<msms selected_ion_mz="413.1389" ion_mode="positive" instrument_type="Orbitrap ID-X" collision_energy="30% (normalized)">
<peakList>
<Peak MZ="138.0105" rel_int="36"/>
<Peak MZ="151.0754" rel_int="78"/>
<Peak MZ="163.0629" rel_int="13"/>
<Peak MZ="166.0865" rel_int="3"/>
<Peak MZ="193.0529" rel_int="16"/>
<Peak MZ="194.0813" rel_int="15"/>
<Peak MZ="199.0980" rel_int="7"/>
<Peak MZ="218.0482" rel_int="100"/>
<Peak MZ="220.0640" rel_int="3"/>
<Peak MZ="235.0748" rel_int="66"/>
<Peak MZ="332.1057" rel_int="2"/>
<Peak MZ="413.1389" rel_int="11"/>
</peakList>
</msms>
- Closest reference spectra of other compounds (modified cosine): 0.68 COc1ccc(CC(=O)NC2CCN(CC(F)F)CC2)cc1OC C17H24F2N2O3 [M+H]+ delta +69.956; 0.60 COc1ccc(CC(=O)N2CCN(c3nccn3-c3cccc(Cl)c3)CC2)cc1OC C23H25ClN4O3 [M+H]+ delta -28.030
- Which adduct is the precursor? [M+H]+
- Neutral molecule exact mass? 412.1302
- MolecularFormula: C21H21ClN4O3
- Assign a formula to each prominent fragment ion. 235.0748 C11H12ClN4+, 218.0482 C11H9ClN3+, 151.0754 C9H11O2+
- Compound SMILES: COc1ccc(CC(=O)NN=Cc2c(C)nn(-c3ccccc3)c2Cl)cc1OC
